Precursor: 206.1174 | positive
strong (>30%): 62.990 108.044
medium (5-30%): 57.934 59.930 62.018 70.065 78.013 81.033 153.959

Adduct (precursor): [M+H-H2O]+
Neutral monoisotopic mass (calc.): 223.1208
Which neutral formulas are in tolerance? C10H19F2NS (+0.3 ppm), C12H17NO3 (-0.7 ppm), C6H18N5O2P (+3.9 ppm); 4 CHNOPSFCl formulas within 5 ppm
Formula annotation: C12H17NO3
Interpreted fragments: 108.044 C6H6NO+, 70.065 C4H8N+
What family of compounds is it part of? Benzene and substituted derivatives / Anilides
Detected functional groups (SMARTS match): amide, alcohol, benzene ring
Structure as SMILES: CCOc1ccc(NC(=O)CC(C)O)cc1
Which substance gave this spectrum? Bucetin
Instrument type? Orbitrap ID-X
CE: 60% (normalized)
